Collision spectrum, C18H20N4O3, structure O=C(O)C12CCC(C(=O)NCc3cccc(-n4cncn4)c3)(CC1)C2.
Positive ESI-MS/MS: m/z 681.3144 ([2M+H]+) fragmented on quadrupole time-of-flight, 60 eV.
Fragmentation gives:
5-30%: m/z 95.086, 158.071, 201.078
30-100%: m/z 295.156, 341.162
